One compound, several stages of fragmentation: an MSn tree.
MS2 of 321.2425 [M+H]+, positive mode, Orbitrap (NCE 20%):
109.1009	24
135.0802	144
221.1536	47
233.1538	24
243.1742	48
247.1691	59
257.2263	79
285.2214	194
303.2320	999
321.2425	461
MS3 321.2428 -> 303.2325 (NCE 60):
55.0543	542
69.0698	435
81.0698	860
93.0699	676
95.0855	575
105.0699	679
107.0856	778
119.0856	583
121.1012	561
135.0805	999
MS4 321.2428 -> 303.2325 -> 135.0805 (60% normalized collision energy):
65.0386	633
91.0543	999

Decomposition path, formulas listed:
C20H33O3+ -(H2O)-> C20H31O2+ -(C11H20O)-> C9H11O+
1. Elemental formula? C20H32O3
2. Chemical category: Prenol lipids / Diterpenoids
3. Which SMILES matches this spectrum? C(=O)(O)CC(C)CCC1(C)C(C)CCC2(C)C(C)=CC(=O)CC21
4. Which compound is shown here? DITERPENE DERIV 329
5. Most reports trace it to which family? Asteraceae
